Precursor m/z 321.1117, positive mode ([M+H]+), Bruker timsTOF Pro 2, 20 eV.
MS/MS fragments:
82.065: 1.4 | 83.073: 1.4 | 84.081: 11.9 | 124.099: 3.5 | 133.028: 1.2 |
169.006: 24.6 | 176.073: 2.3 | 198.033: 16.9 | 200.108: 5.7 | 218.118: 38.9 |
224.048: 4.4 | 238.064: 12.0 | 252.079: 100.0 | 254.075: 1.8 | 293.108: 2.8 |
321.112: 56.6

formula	C15H17ClN4O2
smiles	C1(n2ccnn2)CCCN(Cc2cccc(C(=O)O)c2Cl)C1
